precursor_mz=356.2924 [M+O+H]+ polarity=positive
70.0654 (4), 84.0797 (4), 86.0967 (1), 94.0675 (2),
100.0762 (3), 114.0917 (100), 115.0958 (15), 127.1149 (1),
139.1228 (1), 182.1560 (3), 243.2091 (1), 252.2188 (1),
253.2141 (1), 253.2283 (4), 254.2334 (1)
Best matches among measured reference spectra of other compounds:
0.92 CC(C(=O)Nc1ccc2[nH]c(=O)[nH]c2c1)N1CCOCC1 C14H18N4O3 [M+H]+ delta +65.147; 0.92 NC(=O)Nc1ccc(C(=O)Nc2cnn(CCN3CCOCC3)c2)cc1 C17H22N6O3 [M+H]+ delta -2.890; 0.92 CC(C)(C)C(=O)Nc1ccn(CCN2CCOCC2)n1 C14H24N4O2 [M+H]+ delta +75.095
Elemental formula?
C19H37N3O2
For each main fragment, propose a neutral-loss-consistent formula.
253.2283 C15H29N2O+; 182.1560 C11H20NO+; 114.0917 C6H12NO+; 84.0797 C5H10N+; 70.0654 C4H8N+
Do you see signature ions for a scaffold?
100.0762 = methylene-morpholinium, 84.0797 = tetrahydropyridinium (piperidine type)
Annotation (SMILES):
CC(C)C1OCCC1CNC1CCN(CCN2CCOCC2)CC1
Title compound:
1-[2-(morpholin-4-yl)ethyl]-N-{[(2R,3R)-2-(propan-2-yl)oxolan-3-yl]methyl}piperidin-4-amine
Instrument:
Bruker timsTOF Pro 2
Which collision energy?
40 eV
Collision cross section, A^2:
194.3
